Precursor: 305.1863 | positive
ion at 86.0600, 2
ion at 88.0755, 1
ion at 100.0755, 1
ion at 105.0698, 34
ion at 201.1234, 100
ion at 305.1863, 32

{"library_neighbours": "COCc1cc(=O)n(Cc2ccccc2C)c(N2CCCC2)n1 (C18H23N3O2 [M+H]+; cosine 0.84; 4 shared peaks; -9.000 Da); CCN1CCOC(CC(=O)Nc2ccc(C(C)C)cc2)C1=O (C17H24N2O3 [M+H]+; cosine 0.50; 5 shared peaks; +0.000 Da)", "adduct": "[M+H]+", "candidate_formulas": "C17H24N2O3 (+1.1 ppm), C12H25ClN6O (+3.9 ppm), C15H29O4P (-4.3 ppm); 8 CHNOPSFCl formulas within 5 ppm", "formula": "C17H24N2O3", "precursor_ion": "C17H25N2O3+", "fragments": "201.1234 C9H17N2O3+; 105.0698 C8H9+", "name": "2-(morpholine-4-carbonyl)-4-(1-phenylethyl)morpholine", "smiles": "CC(c1ccccc1)N1CCOC(C(=O)N2CCOCC2)C1", "instrument": "Orbitrap ID-X", "collision_energy": "NCE 20"}
